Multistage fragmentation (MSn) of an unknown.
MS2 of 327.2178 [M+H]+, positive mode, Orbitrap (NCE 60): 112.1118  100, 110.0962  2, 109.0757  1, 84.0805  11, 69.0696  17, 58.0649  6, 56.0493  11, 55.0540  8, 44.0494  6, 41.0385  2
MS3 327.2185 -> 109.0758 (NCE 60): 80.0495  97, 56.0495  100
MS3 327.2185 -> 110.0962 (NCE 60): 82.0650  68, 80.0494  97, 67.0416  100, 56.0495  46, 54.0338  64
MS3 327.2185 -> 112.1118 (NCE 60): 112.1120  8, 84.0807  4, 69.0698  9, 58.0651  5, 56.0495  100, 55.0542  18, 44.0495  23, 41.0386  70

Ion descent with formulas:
C19H27N4O+ -(C12H15N3O)-> C7H12N+
C19H27N4O+ -(C12H13N3O)-> C7H14N+
formula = C19H26N4O
smiles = n1(CCN2CCCCC2)cc(C(=O)Nc2c(C)cccc2C)cn1
